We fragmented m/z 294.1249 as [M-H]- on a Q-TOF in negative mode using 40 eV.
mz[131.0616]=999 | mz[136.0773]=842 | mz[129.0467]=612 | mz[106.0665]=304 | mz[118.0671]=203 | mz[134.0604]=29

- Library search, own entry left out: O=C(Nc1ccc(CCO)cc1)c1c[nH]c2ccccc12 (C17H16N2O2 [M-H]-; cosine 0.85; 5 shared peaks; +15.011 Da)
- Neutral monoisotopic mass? 295.1321
- Candidate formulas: C17H17N3O2 (+0.3 ppm), C10H22FN5S2 (+7.2 ppm), C9H22ClN7S (-8.2 ppm), C10H22N3O5P (+8.4 ppm), C15H16F3N3 (+8.6 ppm); 24 CHNOPSFCl formulas within 10 ppm
- what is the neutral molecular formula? C17H17N3O2
- Parent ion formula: C17H16N3O2-
- Enter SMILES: c12cccnc1[nH]cc2CC(=O)Nc1ccc(CCO)cc1
